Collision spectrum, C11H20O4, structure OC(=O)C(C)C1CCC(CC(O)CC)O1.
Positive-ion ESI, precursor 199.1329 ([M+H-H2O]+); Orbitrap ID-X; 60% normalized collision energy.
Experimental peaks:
  55.054   100
  79.054   94
  81.070   91
  91.054   35
  67.054   17
  41.038   16
  53.038   14
